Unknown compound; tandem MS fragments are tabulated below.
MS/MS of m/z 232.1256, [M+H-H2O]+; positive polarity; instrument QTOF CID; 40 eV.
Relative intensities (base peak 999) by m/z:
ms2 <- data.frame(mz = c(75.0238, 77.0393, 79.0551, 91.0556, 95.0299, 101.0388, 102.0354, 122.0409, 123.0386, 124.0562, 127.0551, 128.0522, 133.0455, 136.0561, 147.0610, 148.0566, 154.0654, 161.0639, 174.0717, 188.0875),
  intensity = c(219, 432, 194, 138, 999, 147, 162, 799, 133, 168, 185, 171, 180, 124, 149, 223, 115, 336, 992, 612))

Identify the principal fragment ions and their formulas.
95.0299 C6H4F+, 79.0551 C6H7+, 77.0393 C6H5+, 75.0238 C6H3+
What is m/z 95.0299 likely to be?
C6H4F+
Mass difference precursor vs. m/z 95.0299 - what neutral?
C7H11N3
Formula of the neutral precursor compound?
C13H16FN3O
Notes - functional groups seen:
alcohol, benzene ring, aryl fluoride
Compound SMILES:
CCC(C)(O)Cc1cn(-c2ccccc2F)nn1
Annotated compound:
1-[1-(2-fluorophenyl)-1H-1,2,3-triazol-4-yl]-2-methylbutan-2-ol
